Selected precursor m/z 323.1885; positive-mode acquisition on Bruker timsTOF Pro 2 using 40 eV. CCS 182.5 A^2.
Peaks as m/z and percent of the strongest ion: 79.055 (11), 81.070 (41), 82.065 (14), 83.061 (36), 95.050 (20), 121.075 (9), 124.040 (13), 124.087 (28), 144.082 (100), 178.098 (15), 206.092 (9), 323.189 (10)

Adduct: [M+H]+
Formula: C16H23FN4O2
Smiles: C1C(=O)N(C)C(c2ccnn2C)C1C(=O)N1CCC(CF)CC1
